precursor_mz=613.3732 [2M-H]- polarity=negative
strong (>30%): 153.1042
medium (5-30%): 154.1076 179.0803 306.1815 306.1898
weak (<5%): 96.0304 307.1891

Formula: C16H25N3O3
Fragments: 306.1815 C16H24N3O3-; 153.1042 C8H13N2O-
Smiles: CC(C)Cn1[nH]c(CC(=O)NC2CC(O)C23CCC3)cc1=O
Instrument: Bruker timsTOF Pro 2
Collision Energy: 60 eV
Ccs: 245.9
